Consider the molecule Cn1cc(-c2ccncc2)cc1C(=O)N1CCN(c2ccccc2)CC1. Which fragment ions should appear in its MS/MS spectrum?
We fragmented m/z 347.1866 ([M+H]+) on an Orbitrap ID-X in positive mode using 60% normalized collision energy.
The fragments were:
mz | rel_int | annotation
--- | --- | ---
347.1866 | 1000 | C21H23N4O+
185.0710 | 967 | C11H9N2O+
158.0837 | 702 | C10H10N2+
159.0916 | 604 | C10H11N2+
157.0760 | 447 | C10H9N2+
228.1133 | 323 | C13H14N3O+
226.0978 | 250 | C13H12N3O+
214.0977 | 227 | C12H12N3O+
171.0917 | 198 | C11H11N2+
172.0996 | 160 | C11H12N2+
187.0867 | 158 | C11H11N2O+
